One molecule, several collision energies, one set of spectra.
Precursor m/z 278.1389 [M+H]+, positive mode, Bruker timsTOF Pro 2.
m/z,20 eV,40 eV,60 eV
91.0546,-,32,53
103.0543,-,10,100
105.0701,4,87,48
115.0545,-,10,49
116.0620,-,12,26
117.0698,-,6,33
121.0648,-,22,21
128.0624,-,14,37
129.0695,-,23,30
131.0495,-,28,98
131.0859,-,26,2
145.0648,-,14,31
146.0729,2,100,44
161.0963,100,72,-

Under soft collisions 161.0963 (C11H13O+) leads; under hard collisions 103.0543 (C8H7+) leads.
- What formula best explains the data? C15H19NO4
- Best-matching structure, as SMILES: C1(C(=O)NCC(=O)OC)(c2ccc(C)c(OC)c2)CC1
